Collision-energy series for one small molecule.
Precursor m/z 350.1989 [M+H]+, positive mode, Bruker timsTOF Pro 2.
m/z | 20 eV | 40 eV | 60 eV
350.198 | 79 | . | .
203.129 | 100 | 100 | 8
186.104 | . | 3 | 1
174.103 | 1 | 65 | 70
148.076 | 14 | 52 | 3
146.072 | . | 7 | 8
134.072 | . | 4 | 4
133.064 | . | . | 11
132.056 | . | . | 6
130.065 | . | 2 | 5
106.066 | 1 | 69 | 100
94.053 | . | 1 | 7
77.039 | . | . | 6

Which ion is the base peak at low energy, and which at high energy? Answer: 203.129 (C11H15N4+) and 106.066 (C7H8N+), respectively.
Q: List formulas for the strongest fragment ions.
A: 203.129 C11H15N4+, 174.103 C10H12N3+, 148.076 C9H10NO+, 133.064 C9H9O+, 106.066 C7H8N+
Q: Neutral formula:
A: C20H23N5O
Q: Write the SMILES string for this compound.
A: CC(=O)Nc1ccccc1CN1CCCC(c2nnc3ccccn23)C1
Q: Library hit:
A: N-{2-[(3-{[1,2,4]triazolo[4,3-a]pyridin-3-yl}piperidin-1-yl)methyl]phenyl}acetamide
